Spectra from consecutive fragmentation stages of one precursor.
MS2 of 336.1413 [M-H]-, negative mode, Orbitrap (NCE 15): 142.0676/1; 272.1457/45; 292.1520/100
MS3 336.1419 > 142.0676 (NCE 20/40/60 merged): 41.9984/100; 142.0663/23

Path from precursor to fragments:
C18H20F2NO3- -(C11H11FO2)-> C7H9FNO-
Q: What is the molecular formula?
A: C18H21F2NO3
Q: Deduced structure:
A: N1(C(=O)C2CCC(F)(F)CC2)CCC(C(=O)O)(c2ccccc2)C1
